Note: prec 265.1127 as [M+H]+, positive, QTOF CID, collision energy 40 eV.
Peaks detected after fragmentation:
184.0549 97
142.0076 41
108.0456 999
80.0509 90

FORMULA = C12H16N4OS
SMILES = CC(C)Cc1nnc(NC(=O)c2cccn2C)s1
